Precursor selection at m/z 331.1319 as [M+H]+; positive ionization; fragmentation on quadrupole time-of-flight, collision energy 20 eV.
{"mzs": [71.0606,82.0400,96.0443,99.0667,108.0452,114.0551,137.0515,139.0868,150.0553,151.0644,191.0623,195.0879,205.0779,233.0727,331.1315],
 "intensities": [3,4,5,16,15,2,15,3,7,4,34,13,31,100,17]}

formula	C15H15FN6O2
fragments	233.0727 C12H10FN2O2+; 205.0779 C11H10FN2O+; 191.0623 C10H8FN2O+; 137.0515 C7H6FN2+; 99.0667 C3H7N4+; 96.0443 C5H6NO+; 82.0400 C3H4N3+
name	4-[3-(4-fluorophenyl)-1,2,4-oxadiazol-5-yl]-N-[(1H-1,2,3-triazol-4-yl)methyl]butanamide
smiles	O=C(CCCc1nc(-c2ccc(F)cc2)no1)NCc1c[nH]nn1
